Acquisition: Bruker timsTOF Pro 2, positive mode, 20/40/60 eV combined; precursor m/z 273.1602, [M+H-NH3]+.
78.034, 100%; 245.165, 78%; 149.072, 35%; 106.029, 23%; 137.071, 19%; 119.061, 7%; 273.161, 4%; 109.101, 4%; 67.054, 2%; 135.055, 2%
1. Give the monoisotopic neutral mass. 289.1790
2. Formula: C16H23N3O2
3. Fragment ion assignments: 245.165 C15H21N2O+, 149.072 C8H9N2O+, 137.071 C7H9N2O+, 119.061 C7H7N2+, 109.101 C8H13+, 106.029 C6H4NO+, 78.034 C5H4N+
4. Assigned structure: NC(=O)CN(CCC1CCCCC1)C(=O)c1ccccn1
